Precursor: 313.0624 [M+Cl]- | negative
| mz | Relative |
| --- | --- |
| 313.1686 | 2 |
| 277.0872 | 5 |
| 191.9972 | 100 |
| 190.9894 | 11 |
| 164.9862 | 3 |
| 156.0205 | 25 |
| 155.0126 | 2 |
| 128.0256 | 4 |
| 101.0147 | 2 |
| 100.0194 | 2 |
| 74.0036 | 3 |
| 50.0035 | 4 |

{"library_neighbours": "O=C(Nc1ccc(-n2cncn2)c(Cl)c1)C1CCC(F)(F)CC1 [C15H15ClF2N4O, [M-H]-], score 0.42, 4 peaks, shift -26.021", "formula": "C13H15ClN4O", "precursor_ion": "C13H15Cl2N4O-", "fragments": "277.0872 C13H14ClN4O-; 191.9972 C8H3ClN3O-; 156.0205 C8H2N3O-; 128.0256 C7H2N3-; 50.0035 C3N-", "smiles": "CN(CC1CC1)C(=O)Nc1ccc(Cl)c2cn[nH]c12", "instrument": "Orbitrap ID-X, MSn scans merged into one pseudo-MS2", "collision_energy": "merged NCE 15/20/40/60"}
